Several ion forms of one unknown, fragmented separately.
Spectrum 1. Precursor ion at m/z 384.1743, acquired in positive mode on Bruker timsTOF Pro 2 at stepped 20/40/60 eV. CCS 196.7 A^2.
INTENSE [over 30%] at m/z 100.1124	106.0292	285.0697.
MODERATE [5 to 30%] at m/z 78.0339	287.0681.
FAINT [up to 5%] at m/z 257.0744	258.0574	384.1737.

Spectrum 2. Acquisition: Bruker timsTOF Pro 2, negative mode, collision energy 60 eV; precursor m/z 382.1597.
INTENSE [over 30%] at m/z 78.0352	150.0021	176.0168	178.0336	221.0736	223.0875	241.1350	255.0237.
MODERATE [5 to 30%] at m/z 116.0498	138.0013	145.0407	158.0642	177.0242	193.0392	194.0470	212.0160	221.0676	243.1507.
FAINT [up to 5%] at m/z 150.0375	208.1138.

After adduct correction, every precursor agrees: 383.1670 from 384.1743 as [M+H]+; 383.1670 from 382.1597 as [M-H]-.
Assigned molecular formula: C21H25N3O2S. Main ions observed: from the [M-H]- precursor, 255.0237 C13H7N2O2S-, 178.0336 C9H8NOS-, 177.0242 C9H7NOS-, 176.0168 C9H6NOS-, 78.0352 C5H4N-. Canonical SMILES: CCC1CCN(C(=O)c2c(NC(=O)c3cccnc3)sc3c2CCCC3)C1.
